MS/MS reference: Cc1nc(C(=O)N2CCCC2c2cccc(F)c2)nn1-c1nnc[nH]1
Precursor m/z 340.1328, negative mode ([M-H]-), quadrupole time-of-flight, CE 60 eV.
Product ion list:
high (above 30% of base peak): 107.036, 108.031
mid (5-30%): 80.024, 82.028, 93.020, 109.015, 119.036, 133.026
low (below 5%): 66.009, 109.029, 148.050, 174.053
Collision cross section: 191.8
